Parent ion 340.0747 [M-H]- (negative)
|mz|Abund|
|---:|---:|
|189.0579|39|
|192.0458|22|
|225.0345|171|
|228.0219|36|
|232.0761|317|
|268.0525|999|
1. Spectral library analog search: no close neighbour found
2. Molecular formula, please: C19H16ClNO3
3. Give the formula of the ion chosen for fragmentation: C19H15ClNO3-
4. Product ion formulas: 268.0525 C16H11ClNO-, 232.0761 C16H10NO-, 189.0579 C14H7N-
5. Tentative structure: O=C(O)c1c[nH]c2cc(Cl)c(-c3ccc(C4(O)CCC4)cc3)cc12
6. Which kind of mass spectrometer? Orbitrap ID-X
7. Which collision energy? NCE 60
